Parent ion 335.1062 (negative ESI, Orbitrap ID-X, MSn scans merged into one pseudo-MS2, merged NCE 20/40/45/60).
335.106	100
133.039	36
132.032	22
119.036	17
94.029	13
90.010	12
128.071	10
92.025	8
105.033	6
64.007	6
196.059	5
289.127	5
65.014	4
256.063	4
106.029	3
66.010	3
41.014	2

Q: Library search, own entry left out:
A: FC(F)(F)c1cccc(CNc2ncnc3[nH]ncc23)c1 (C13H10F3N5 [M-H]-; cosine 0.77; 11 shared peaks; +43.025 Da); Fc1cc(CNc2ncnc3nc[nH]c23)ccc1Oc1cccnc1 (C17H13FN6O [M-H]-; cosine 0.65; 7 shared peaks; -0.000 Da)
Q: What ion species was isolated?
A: [M-H]-
Q: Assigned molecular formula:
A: C17H13FN6O
Q: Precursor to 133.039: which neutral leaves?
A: C12H9FNO
Q: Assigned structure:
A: Fc1cc(CNc2ncnc3[nH]ncc23)ccc1Oc1cccnc1
